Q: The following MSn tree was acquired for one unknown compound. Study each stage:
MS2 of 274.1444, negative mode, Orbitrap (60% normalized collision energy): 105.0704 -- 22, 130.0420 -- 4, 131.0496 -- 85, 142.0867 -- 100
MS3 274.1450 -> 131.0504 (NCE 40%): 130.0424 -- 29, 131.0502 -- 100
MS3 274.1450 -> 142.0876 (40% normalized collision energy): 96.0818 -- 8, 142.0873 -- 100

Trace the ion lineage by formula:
C16H20NO3- -(C7H13NO2)-> C9H7O-
C16H20NO3- -(C9H8O)-> C7H12NO2-
Name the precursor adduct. [M-H]-
From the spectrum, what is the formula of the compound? C16H21NO3
SMILES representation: Cc1ccccc1CC(=O)N1CCC(CC(=O)O)CC1
